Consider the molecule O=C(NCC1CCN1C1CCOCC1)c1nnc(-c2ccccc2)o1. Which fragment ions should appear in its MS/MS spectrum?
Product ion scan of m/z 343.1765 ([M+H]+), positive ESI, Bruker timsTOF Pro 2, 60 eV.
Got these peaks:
70.0659 100
77.0388 54
84.0813 27
85.0651 43
105.0338 36
110.0967 26
114.0924 48
147.0560 24
Ion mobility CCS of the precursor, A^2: 188.6
